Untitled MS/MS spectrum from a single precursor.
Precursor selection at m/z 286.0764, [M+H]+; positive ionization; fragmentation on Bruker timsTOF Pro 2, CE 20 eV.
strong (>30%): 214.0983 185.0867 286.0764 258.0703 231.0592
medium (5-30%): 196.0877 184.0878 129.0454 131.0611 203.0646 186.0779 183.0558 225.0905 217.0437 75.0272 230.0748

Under [M+H]+, neutral M equals 286.0764 - 1.0073 = 285.0691 Da.
Note: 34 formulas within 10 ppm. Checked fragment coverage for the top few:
C10H12FN5O2S -1.6 ppm, 80%
C13H11N5OS +2.4 ppm, 85%
C11H13FN3O3P +4.4 ppm, 72%
C7H14Cl2FN7 +6.8 ppm, 63%
C15H12ClN3O +7.8 ppm, 63%
C13H11N5OS is favoured by the fragmentation data (+2.4 ppm; RDBE 11).
Annotated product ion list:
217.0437 C11H9N2OS+, loss of C2H3N3
183.0558 C11H7N2O+, loss of C2H5N3S
131.0611 C8H7N2+, loss of C5H5N3OS
129.0454 C8H5N2+, loss of C5H7N3OS
75.0272 C3H7S+, loss of C10H5N5O
Identified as 4-[2-oxo-3-(1H-1,2,3-triazol-5-ylsulfanyl)pyrrolidin-1-yl]benzonitrile (C13H11N5OS); SMILES: N#Cc1ccc(N2CCC(Sc3cnn[nH]3)C2=O)cc1
